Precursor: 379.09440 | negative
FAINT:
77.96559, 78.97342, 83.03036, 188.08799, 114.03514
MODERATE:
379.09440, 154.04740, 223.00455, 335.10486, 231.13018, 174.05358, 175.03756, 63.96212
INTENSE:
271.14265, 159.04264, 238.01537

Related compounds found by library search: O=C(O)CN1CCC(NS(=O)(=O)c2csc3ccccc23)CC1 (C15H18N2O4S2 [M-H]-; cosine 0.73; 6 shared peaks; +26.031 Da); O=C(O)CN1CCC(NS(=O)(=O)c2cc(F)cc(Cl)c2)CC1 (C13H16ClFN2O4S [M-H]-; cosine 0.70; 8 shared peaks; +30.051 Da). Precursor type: [M-H]-. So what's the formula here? C15H19F3N2O4S. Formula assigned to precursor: C15H18F3N2O4S-. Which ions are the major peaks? 335.10486 C14H18F3N2O2S-; 238.01537 C8H7F3NO2S-; 223.00455 C8H6F3O2S-; 159.04264 C8H6F3-; 78.97342 HNO2S-; 77.96559 NO2S-; 63.96212 O2S-. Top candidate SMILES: c1(S(=O)(=O)NC2CCN(CC(=O)O)CC2)ccc(C(F)(F)F)cc1C. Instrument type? Orbitrap ID-X, MSn scans merged into one pseudo-MS2. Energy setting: NCE 20/30/40/60 merged.
